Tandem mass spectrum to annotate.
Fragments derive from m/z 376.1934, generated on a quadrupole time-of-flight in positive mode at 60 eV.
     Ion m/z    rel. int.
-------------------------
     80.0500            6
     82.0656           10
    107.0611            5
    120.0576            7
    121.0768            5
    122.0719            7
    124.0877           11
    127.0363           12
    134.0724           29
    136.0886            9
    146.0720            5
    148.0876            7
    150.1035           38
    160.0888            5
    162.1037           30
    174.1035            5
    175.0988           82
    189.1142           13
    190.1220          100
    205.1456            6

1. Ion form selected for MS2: [M+H]+
2. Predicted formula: C19H23F2N5O
3. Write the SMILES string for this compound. O=C(CN1CCN(c2cc(C3CC3)n[nH]2)CC1)NCc1cc(F)cc(F)c1
